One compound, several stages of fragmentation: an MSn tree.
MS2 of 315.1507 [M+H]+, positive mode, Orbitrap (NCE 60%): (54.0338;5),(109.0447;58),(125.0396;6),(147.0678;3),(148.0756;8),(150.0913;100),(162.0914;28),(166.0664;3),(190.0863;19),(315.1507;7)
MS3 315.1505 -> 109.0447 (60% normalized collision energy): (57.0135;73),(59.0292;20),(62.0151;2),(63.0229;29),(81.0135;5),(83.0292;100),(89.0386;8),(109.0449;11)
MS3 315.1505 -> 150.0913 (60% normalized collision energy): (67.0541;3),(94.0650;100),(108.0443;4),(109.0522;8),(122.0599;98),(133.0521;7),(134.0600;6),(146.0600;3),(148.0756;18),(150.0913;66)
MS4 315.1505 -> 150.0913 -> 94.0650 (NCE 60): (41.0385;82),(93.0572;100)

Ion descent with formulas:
C18H20FN2O2+ -(C11H14N2O2)-> C7H6F+
C18H20FN2O2+ -(C9H8FNO)-> C9H12NO+ -(C3H4O)-> C6H8N+
- Suggest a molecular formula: C18H19FN2O2
- Which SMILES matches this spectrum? O=C(COc1ccnc2c1CCCC2)NCc1ccccc1F
